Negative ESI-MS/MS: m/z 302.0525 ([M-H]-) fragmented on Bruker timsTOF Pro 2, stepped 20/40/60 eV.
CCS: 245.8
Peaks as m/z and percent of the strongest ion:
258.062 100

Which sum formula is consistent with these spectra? C12H17NO4S2
Assign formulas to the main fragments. 258.062 C11H16NO2S2-
Elucidated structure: Cc1cc(S(=O)(=O)N2CCC(C)CC2)sc1C(=O)O
